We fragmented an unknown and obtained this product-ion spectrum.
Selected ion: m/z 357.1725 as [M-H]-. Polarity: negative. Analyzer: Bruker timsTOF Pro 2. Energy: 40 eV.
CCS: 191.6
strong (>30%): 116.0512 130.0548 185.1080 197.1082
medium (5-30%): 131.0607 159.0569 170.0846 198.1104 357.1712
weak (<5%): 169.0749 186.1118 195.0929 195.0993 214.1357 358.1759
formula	C22H22N4O
smiles	Cc1cc(C#N)ccc1C(=O)N1CCC(Cc2nc3ccccc3[nH]2)CC1
